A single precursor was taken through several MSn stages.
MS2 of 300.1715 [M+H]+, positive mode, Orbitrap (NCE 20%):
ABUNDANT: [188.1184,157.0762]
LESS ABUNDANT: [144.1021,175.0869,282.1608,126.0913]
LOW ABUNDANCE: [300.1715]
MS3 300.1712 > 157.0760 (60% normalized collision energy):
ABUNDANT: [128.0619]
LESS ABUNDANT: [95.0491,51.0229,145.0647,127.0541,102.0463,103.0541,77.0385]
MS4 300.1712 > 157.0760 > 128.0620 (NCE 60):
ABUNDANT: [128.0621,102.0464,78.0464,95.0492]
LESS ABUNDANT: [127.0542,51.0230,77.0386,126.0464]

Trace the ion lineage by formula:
C17H22N3O2+ -(C7H13NO2)-> C10H9N2+ -(HN2)-> C10H8+
{"formula": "C17H21N3O2", "smiles": "CN(Cc1cc(-c2ccccc2)n[nH]1)C(=O)C1(O)CCCC1"}
